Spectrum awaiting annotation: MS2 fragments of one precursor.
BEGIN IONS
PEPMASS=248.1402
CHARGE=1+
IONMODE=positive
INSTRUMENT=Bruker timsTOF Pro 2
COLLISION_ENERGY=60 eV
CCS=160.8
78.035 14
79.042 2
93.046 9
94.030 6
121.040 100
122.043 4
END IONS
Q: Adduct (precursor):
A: [M+H]+
Q: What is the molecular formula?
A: C13H17N3O2
Q: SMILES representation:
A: c1(NC(=O)N2CCOCC3(CC3)C2)cccnc1
